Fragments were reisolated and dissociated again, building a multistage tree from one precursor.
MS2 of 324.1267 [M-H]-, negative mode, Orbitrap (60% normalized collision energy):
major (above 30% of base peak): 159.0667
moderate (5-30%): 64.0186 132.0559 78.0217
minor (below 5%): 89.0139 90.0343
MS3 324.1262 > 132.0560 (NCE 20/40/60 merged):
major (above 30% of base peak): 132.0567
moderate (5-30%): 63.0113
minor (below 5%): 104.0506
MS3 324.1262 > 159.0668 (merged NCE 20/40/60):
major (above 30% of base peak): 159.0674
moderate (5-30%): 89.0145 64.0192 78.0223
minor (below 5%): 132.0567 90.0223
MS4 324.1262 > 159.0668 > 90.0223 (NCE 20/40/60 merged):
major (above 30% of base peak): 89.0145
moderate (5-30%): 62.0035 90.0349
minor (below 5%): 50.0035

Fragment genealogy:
C17H15FN5O- -(C9H8FNO)-> C8H7N4-
Composition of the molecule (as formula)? C17H16FN5O. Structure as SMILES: O=C(NCCc1ccc(F)cc1)c1ccc2nnc(C3CC3)n2n1. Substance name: 3-cyclopropyl-N-[2-(4-fluorophenyl)ethyl]-[1,2,4]triazolo[4,3-b]pyridazine-6-carboxamide.
